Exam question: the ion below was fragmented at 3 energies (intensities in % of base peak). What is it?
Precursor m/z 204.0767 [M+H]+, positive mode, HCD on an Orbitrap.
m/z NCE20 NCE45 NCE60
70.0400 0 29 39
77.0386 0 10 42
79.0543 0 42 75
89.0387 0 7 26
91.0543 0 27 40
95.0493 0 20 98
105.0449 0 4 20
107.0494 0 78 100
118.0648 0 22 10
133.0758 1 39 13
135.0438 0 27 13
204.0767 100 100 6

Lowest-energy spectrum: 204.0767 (C10H10N3O2+) on top. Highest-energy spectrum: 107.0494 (C7H7O+) on top.
- Assign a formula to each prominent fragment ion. 135.0438 C8H7O2+; 107.0494 C7H7O+; 95.0493 C6H7O+; 91.0543 C7H7+; 89.0387 C7H5+; 79.0543 C6H7+; 77.0386 C6H5+; 70.0400 C2H4N3+
- Identify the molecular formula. C10H9N3O2
- What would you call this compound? 3-methyl-4-(1H-1,2,4-triazol-1-yl)benzoic acid
- Can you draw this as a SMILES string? Cc1cc(C(=O)O)ccc1-n1cncn1
